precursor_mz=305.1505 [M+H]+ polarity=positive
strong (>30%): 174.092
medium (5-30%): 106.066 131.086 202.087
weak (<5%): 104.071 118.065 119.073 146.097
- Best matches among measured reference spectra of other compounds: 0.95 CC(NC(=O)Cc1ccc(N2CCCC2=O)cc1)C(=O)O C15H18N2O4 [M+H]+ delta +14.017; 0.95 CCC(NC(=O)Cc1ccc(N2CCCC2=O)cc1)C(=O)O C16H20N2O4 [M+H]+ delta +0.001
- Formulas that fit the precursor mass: C9H17F5N6 (-0.9 ppm), C15H25ClO4 (-3.0 ppm), C16H20N2O4 (+3.0 ppm), C11H21ClN6O2 (+5.8 ppm), C16H23ClF2O (+8.8 ppm); 30 CHNOPSFCl formulas within 10 ppm
- Chemical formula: C16H20N2O4
- The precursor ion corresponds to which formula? C16H21N2O4+
- Note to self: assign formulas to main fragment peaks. 202.087 C12H12NO2+; 174.092 C11H12NO+; 146.097 C10H12N+; 131.086 C10H11+; 106.066 C7H8N+
- Candidate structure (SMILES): CC(C)(NC(=O)Cc1ccc(N2CCCC2=O)cc1)C(=O)O
- Instrument: Bruker timsTOF Pro 2
- Energy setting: 40 eV
